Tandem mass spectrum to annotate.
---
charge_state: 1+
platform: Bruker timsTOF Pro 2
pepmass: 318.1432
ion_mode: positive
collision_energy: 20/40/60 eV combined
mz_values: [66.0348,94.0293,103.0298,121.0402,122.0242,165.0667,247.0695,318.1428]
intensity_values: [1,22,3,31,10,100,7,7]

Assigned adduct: [M+H]+. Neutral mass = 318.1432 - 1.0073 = 317.1359 Da.
How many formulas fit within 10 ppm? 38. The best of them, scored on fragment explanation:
C14H18F3N3O2 +2.6 ppm, 100%
C12H15N9O2 +3.3 ppm, 100%
C16H19N3O4 -5.1 ppm, 100%
Both C14H18F3N3O2 and C12H15N9O2 annotate the same product ions, yet the formula is C14H18F3N3O2 (+2.6 ppm, RDBE 6).
Fragments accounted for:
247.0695 C10H10F3N2O2+, loss of C4H9N
165.0667 C8H9N2O2+, loss of C6H10F3N
122.0242 C6H4NO2+, loss of C8H15F3N2
121.0402 C6H5N2O+, loss of C8H14F3NO
With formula C14H18F3N3O2, the structure that explains the spectrum is O=C(c1cccc(=O)[nH]1)N1CCN(CC(F)(F)F)CC1(C)C.
